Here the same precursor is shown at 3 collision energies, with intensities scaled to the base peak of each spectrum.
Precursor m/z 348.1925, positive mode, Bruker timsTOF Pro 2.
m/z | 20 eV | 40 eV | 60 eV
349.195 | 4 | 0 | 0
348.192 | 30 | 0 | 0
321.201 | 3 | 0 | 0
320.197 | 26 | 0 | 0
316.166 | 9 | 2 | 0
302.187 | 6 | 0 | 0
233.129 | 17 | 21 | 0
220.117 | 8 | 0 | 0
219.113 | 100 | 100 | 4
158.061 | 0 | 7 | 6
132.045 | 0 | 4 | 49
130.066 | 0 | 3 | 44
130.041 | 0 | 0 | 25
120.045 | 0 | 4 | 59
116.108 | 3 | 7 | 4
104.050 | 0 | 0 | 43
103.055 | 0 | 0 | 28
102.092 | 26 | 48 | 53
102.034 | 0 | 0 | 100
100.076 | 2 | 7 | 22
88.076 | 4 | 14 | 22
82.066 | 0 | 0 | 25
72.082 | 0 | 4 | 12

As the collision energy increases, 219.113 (C12H15N2O2+) gives way to 102.034 (C7H4N+) as the dominant ion.
Adduct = [M+H]+
Formula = C18H25N3O4
Smiles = COCCN1CCCN(CC(O)COc2ccc(C#N)cc2)CC1=O
